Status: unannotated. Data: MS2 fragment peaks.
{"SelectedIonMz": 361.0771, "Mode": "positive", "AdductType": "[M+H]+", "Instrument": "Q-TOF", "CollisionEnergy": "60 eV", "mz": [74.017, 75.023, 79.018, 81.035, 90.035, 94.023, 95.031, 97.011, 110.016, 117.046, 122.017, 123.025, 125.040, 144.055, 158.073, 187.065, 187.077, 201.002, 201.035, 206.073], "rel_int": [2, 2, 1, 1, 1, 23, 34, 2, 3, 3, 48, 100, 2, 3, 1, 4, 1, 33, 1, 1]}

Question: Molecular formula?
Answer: C16H13FN4O3S
Question: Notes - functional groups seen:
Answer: amide, sulfone, benzene ring, aryl fluoride
Question: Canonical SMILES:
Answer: CS(=O)(=O)c1ccc(F)c(C(=O)Nc2cccc(-c3nnc[nH]3)c2)c1
